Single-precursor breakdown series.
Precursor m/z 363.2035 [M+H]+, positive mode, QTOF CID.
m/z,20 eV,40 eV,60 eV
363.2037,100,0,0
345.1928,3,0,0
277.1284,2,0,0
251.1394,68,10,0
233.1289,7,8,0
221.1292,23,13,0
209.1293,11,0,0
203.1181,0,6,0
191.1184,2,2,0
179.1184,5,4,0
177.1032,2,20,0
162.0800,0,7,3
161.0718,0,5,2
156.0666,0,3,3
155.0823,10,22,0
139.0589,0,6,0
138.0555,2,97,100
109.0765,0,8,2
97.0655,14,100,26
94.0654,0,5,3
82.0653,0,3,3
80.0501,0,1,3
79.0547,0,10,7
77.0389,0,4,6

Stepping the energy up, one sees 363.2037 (C18H27N4O4+) lose its lead to 138.0555 (C7H8NO2+).
FRAGMENTS: 251.1394 C13H19N2O3+, 221.1292 C12H17N2O2+, 209.1293 C11H17N2O2+, 177.1032 C10H13N2O+, 155.0823 C7H11N2O2+, 138.0555 C7H8NO2+, 97.0655 C6H9O+, 79.0547 C6H7+
FORMULA: C18H26N4O4
SMILES: CC(C)c1noc(C(NC(=O)c2cc(C(C)C)on2)C2CCOCC2)n1
